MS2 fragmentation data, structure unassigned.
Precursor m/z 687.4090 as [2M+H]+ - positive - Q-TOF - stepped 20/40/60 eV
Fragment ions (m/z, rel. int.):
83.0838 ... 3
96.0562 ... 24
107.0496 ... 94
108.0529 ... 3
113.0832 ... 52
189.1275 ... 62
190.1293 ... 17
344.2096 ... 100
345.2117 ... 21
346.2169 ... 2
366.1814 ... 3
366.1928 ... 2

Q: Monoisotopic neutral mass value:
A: 343.2008
Q: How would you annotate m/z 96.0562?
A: C4H6N3+
Q: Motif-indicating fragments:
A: 107.0496 = hydroxybenzyl
Q: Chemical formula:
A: C18H25N5O2
Q: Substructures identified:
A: urea, benzene ring
Q: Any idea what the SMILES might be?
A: CC(NC(=O)NCc1ccc(OC2CCCCC2)cc1)c1nc[nH]n1
